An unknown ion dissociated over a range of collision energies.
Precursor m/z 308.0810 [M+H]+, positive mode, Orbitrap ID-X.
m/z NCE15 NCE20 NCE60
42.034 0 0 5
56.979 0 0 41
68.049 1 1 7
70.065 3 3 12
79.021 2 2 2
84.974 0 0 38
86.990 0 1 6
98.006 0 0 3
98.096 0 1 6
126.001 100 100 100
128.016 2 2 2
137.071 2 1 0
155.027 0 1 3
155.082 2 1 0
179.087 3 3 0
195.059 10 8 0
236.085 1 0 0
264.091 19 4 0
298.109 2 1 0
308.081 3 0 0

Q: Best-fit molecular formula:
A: C12H13N5O3S
Q: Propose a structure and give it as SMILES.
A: Cc1nscc1C(=O)N1CCC(n2cc(C(=O)O)nn2)C1
